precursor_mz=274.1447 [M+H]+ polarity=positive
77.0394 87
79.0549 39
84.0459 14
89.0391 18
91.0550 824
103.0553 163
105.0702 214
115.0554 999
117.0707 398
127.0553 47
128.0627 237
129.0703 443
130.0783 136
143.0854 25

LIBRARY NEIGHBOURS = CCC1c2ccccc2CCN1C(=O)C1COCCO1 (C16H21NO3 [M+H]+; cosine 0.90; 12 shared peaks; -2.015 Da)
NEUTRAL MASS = 273.1365
FORMULA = C16H19NO3
PRECURSOR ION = C16H20NO3+
FRAGMENTS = 129.0703 C10H9+; 115.0554 C9H7+; 91.0550 C7H7+
DIAGNOSTIC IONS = 77.0394 = phenyl
SMILES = CC1(c2ccccc2)CC(NC(=O)C2CC2C(=O)O)C1
INSTRUMENT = Bruker timsTOF Pro 2
COLLISION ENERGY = 60 eV
